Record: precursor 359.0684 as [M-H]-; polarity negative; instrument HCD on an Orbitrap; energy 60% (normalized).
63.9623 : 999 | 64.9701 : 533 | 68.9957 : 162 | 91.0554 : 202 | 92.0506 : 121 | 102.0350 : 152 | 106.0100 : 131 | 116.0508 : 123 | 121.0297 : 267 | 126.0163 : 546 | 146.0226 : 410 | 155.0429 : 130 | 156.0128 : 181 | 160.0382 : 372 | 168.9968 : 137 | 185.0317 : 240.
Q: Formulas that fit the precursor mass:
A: C10H21N2O8PS (+0.1 ppm), C15H15F3N2O3S (+0.4 ppm), C7H17ClF4N6O2S (-0.4 ppm), C12H22ClFN2O3S2 (+3.4 ppm); 75 CHNOPSFCl formulas within 5 ppm
Q: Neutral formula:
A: C15H15F3N2O3S
Q: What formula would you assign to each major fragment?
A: 160.0382 C7H5F3N-, 156.0128 C6H6NO2S-, 146.0226 C6H3F3N-, 126.0163 C6H2F2N-, 91.0554 C7H7-, 68.9957 CF3-, 64.9701 HO2S-, 63.9623 O2S-
Q: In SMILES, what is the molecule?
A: O=S(=O)(NCc1cccc(C(F)(F)F)n1)c1ccccc1COC
